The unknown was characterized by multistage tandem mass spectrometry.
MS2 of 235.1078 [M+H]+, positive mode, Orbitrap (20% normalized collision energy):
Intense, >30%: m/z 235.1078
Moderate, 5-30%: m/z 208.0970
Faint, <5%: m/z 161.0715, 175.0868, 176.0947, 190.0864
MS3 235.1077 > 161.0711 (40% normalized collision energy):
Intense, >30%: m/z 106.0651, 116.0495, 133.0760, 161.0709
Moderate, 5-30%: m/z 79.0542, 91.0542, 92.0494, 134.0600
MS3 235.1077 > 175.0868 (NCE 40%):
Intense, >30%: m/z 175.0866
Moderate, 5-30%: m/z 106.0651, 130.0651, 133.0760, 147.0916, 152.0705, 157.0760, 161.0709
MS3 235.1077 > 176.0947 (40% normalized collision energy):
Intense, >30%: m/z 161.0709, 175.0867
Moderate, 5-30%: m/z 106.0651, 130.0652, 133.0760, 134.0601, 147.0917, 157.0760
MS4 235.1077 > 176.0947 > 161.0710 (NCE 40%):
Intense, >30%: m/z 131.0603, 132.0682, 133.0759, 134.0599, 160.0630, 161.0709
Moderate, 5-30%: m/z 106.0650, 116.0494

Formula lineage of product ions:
C12H15N2O3+ -(C3H6O2)-> C9H9N2O+
C12H15N2O3+ -(C2H4O2)-> C10H11N2O+
C12H15N2O3+ -(C2H3O2)-> C10H12N2O+ -(CH3)-> C9H9N2O+
Q: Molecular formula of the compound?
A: C12H14N2O3
Q: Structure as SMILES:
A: Cc1nc2onc(C)c2c(C)c1CCC(=O)O
